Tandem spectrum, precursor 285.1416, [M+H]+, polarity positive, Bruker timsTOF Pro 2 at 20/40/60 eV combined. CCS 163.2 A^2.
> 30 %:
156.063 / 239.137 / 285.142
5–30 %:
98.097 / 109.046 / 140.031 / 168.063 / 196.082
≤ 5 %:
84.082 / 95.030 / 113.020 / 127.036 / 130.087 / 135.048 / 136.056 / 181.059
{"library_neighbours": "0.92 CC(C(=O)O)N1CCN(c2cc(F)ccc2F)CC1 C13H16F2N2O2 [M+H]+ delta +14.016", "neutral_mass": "284.1336", "candidate_formulas": "C14H18F2N2O2 (+2.4 ppm), C13H23ClF2O2 (-4.0 ppm), C10H25N2O3PS (+6.9 ppm), C11H22F2N2O2S (-9.4 ppm); 22 CHNOPSFCl formulas within 10 ppm", "formula": "C14H18F2N2O2", "fragments": "239.137 C13H17F2N2+; 156.063 C8H8F2N+; 140.031 C7H4F2N+", "smiles": "CCC(C(=O)O)N1CCN(c2cc(F)ccc2F)CC1"}
